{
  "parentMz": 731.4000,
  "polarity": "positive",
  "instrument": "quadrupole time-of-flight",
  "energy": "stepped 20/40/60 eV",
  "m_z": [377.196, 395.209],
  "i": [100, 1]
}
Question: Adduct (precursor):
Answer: [2M+Na]+
Question: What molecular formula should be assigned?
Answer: C20H26N4O2
